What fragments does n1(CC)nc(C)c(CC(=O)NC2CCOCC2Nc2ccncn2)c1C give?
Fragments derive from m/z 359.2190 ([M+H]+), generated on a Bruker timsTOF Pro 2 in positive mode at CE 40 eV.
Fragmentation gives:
mz,intensity,formula
137.1079,100,C8H13N2+
195.1249,19,C9H15N4O+
109.0765,18,C6H9N2+
178.0981,15,C9H12N3O+
341.2093,8,C18H25N6O+
165.1029,6,C9H13N2O+
148.0875,5,C8H10N3+
96.0560,4,C4H6N3+
359.2202,4,C18H27N6O2+
108.0560,3,C5H6N3+
83.0493,3,C5H7O+
160.0876,2,C9H10N3+
